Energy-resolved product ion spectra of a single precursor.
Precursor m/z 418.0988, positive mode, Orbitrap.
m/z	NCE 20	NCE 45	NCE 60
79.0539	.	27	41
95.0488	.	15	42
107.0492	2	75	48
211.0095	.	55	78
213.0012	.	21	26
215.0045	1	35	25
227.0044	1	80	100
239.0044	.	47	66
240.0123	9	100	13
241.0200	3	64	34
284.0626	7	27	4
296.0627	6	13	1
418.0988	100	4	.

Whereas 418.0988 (C20H21ClN3O3S+) is the most intense fragment under gentle conditions, 227.0044 (C9H8ClN2OS+) prevails under harsh ones.
- Which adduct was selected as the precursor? [M+H]+
- Can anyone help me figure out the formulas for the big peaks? 296.0627 C13H15ClN3OS+, 284.0626 C12H15ClN3OS+, 241.0200 C10H10ClN2OS+, 239.0044 C10H8ClN2OS+, 227.0044 C9H8ClN2OS+, 215.0045 C8H8ClN2OS+, 211.0095 C9H8ClN2S+, 107.0492 C7H7O+
- Empirical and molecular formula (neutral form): C20H20ClN3O3S
- Proposed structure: COc1ccc(Cl)c2sc(N3CCN(C(=O)COc4ccccc4)CC3)nc12
